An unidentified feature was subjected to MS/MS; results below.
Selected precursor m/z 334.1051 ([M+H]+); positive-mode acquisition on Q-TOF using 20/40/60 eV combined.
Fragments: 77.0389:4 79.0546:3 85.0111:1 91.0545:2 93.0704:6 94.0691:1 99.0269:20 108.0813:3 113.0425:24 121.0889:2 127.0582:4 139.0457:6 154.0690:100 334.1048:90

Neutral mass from [M+H]+: 334.1051 - 1.0073 = 333.0978 Da.
Elemental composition C16H19N3OS2 (+2.6 ppm, RDBE 9), picked from 72 formulas within 10 ppm.
Diagnostic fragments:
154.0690 C8H12NS+, loss of C8H8N2OS
139.0457 C7H9NS+, loss of C9H11N2OS
Putative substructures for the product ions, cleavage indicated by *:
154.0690 *Cc1nc(C(C)(C)C)cs1
139.0457 *c1nc(C(C)(C)C)cs1
Spectrum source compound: CC(C)(C)c1csc(Cn2cnc3sc(CC)cc3c2=O)n1, C16H19N3OS2.
